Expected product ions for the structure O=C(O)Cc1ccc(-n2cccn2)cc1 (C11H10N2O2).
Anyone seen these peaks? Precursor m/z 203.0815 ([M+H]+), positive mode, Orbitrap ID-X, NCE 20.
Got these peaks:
157.0760  20 = C10H9N2+; 203.0816  100 = C11H11N2O2+
